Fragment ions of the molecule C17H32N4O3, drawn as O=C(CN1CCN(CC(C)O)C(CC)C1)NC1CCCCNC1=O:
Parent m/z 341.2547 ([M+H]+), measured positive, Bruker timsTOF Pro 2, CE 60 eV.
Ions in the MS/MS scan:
70.0652 9
72.0806 5
82.0651 18
83.0604 4
84.0809 22
86.0965 10
97.0763 6
98.0964 5
100.0757 17
102.0916 6
111.0920 100
112.1120 7
125.1073 7
126.1149 10
128.1061 3
156.1265 28
